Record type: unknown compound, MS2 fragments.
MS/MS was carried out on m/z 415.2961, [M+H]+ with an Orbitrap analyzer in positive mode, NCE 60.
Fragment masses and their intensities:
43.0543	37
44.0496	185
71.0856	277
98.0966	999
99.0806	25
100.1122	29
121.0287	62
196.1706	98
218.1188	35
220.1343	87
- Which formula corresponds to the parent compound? C25H38N2O3
- Notes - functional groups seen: amide, benzene ring, piperidine
- Common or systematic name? 2-ETHYL-1-(3-{[4-(4-METHYLPIPERIDINE-1-CARBONYL)PHENOXY]METHYL}PIPERIDIN-1-YL)BUTAN-1-ONE
- In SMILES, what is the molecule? CC1CCN(C(=O)c2ccc(OCC3CCCN(C(=O)C(CC)CC)C3)cc2)CC1
